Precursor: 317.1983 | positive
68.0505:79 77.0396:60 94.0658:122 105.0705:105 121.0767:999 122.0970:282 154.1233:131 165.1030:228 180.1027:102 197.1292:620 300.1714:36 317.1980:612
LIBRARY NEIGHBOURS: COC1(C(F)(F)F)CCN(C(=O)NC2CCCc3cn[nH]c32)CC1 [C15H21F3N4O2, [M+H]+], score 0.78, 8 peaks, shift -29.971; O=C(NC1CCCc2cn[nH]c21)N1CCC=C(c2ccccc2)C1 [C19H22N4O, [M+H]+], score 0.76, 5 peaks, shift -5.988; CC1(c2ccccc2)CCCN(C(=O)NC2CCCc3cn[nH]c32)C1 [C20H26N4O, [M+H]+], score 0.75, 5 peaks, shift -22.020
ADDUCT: [M+H]+
NEUTRAL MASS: 316.1899
FORMULA: C17H24N4O2
PRECURSOR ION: C17H25N4O2+
SMILES: COC1C2CC3CN(C(=O)NC4CCCc5cn[nH]c54)C1C3C2
INSTRUMENT: Bruker timsTOF Pro 2
COLLISION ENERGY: 20/40/60 eV combined
